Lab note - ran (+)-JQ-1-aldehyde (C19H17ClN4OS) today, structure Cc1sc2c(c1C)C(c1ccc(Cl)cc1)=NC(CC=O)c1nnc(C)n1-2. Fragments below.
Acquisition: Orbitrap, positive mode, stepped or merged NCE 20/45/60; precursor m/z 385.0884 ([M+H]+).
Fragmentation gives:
130.0648 29 C9H8N+
138.9941 18
159.0917 100
160.0756 34 C10H10NO+
177.0478 17 C9H9N2S+
223.0540 12
274.0457 24 C15H13ClNS+
289.0566 53
342.0704 15
385.0889 71 C19H18ClN4OS+
